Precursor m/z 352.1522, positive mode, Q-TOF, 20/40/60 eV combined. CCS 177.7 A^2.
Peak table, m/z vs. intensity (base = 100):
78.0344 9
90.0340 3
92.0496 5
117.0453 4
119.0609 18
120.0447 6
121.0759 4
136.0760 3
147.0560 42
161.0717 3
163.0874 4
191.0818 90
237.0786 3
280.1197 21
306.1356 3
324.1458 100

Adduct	[M+H]+
Formula	C17H17N7O2
Smiles	O=C(Nc1cccc(-n2cnnn2)c1)c1ccc(N2CCOCC2)nc1
Name	6-(morpholin-4-yl)-N-[3-(1H-1,2,3,4-tetrazol-1-yl)phenyl]pyridine-3-carboxamide
